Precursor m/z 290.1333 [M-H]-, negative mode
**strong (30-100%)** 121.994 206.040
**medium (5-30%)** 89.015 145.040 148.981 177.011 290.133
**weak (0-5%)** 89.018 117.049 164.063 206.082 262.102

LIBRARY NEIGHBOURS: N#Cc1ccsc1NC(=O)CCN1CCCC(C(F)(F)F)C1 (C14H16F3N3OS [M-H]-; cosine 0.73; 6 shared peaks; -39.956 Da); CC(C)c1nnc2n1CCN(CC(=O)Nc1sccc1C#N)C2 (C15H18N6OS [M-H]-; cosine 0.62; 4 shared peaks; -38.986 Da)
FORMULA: C15H21N3OS
RDBE: 7
SMILES: CC(C)CN(CCC(=O)Nc1sccc1C#N)C1CC1
INSTRUMENT: Bruker timsTOF Pro 2
COLLISION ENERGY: 40 eV
CCS: 170.6
